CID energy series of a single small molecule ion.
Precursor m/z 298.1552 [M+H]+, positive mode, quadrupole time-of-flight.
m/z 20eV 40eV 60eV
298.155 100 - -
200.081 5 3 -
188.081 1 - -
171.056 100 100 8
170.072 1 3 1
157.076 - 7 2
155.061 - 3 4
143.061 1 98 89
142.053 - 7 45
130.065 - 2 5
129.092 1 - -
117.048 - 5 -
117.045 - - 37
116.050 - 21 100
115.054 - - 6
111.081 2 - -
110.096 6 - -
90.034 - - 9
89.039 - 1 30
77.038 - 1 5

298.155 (C17H20N3O2+) rules the low-energy spectrum, and 116.050 (C8H6N+) rules the high-energy one.
Identify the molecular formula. C17H19N3O2. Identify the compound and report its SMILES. c1cnn(-c2cccc(C(=O)N3CC(C4CCOC4)C3)c2)c1.
